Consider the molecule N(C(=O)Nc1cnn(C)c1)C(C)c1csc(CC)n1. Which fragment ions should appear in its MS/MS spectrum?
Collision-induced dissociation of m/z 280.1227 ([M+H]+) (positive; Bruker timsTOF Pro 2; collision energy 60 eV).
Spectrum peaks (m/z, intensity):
tall (above 30% of base peak) | 85.011 125.030 [C6H7NS+] 140.053 [C7H10NS+]
medium (5-30%) | 80.050 84.003 124.022 [C6H6NS+]
short (below 5%) | 97.011 [C5H5S+] 110.006 [C5H4NS+] 112.022 [C5H6NS+] 124.051 [C5H6N3O+]
CCS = 165.0
